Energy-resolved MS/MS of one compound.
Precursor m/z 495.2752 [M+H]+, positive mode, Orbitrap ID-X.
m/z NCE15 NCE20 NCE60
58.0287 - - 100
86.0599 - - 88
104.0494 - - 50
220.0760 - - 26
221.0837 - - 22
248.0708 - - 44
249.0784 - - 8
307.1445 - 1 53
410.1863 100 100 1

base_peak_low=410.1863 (C26H24N3O2+); base_peak_high=58.0287 (C2H4NO+)
FRAGMENTS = 410.1863 C26H24N3O2+, 248.0708 C16H10NO2+, 220.0760 C15H10NO+, 104.0494 C7H6N+, 86.0599 C4H8NO+, 58.0287 C2H4NO+
FORMULA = C31H34N4O2
SMILES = CCN(C)C(=O)c1ccc2c(C(=Nc3ccc(CN4CCCCC4)cc3)c3ccccc3)c(O)[nH]c2c1
